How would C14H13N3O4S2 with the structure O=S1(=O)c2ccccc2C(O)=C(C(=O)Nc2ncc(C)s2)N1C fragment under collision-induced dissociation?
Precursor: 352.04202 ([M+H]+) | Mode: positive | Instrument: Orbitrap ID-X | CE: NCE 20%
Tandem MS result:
Tall (over 30%) at m/z 115.03205 [C4H7N2S+], 141.01132 [C5H5N2OS+].
Short (up to 5%) at m/z 184.05367 [C7H10N3OS+], 352.04178 [C14H14N3O4S2+].
